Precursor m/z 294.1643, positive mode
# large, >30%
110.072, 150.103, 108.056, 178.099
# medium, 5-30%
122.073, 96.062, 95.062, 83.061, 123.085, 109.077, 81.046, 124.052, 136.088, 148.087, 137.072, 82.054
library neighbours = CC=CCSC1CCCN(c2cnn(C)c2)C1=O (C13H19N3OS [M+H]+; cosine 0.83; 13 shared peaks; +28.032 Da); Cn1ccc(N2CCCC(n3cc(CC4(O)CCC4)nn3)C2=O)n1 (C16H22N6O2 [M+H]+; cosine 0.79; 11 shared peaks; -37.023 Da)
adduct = [M+H]+
neutral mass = 293.1562
formula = C15H23N3OS
groups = lactam, thioether, pyrazole
smiles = Cn1cc(N2CCCC(SCCC3CCC3)C2=O)cn1
instrument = Bruker timsTOF Pro 2
collision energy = 60 eV
ccs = 180.4
